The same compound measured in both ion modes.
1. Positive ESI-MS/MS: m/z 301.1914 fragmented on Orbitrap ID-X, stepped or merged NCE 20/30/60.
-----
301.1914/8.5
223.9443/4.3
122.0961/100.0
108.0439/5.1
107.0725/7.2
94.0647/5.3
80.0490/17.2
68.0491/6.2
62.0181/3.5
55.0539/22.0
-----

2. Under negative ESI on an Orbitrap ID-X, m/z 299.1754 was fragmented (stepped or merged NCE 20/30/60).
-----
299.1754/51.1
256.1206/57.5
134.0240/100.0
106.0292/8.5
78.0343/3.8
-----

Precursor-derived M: 300.1841 from 301.1914 as [M+H]+, 300.1827 from 299.1754 as [M-H]-.
Which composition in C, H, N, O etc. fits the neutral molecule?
C18H24N2O2
Peak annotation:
from the [M-H]- precursor, 256.1206 C15H16N2O2-; 134.0240 C7H4NO2-; 106.0292 C6H4NO-; 78.0343 C5H4N-
Predicted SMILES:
CC(C)Oc1ccc(NC(=O)C(C(C)C)n2cccc2)cc1
